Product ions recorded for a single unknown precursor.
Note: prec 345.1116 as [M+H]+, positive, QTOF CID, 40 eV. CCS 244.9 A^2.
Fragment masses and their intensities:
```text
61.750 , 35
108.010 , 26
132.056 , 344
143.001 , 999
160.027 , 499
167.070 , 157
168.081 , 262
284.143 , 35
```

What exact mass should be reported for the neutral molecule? 344.1040. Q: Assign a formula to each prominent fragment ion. 168.081 C12H10N+, 160.027 C5H7ClN3O+, 143.001 C5H4ClN2O+. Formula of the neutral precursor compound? C17H17ClN4O2. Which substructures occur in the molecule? amide, nitrile, benzene ring, pyrazole, aryl chloride. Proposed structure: C1CC(NC(=O)c2nn(C)cc2Cl)(c2cccc(C#N)c2)CCO1.
